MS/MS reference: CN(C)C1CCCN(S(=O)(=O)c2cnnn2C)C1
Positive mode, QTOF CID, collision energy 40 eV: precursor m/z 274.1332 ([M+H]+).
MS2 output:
low abundance, up to 5% at m/z 82.0663 [C5H8N+].
less abundant, 5 to 30% at m/z 82.0409 [C3H4N3+],125.1081 [C7H13N2+],129.1392 [C7H17N2+],175.0909 [C7H15N2OS+].
abundant, over 30% at m/z 84.0817 [C5H10N+],98.0974 [C6H12N+],127.1238 [C7H15N2+].
